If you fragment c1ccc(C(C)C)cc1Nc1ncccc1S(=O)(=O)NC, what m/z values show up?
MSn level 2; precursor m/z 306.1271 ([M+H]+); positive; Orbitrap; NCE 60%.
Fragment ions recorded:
# S > 30 %
169.0760 [C11H9N2+]
# M 5–30 %
168.0683 [C11H8N2+]; 184.0633; 185.0710; 187.0325 [C10H7N2S+]; 195.0918 [C13H11N2+]; 211.0869; 215.0276 [C11H7N2OS+]; 227.1181; 233.0382 [C11H9N2O2S+]
# W ≤ 5 %
41.0386 [C3H5+]; 43.0542 [C3H7+]; 142.0651; 196.0996 [C13H12N2+]; 216.0352 [C11H8N2OS+]; 226.1104
